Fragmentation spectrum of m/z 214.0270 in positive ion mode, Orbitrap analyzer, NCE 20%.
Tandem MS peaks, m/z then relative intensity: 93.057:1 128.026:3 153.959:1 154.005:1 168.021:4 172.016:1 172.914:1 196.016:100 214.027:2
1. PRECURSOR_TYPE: [M+H]+
2. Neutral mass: 213.0193
3. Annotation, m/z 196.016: C9H7ClNO2+
4. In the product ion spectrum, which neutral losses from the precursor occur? H2O (water) to 196.016; CH2O2 (formic acid (or H2O + CO)) to 168.021
5. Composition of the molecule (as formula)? C9H8ClNO3
6. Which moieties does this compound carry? carboxylic acid, amide, benzene ring, aryl chloride
7. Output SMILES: CC(=O)Nc1ccc(Cl)c(C(=O)O)c1
8. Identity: 5-acetamido-2-chlorobenzoic acid
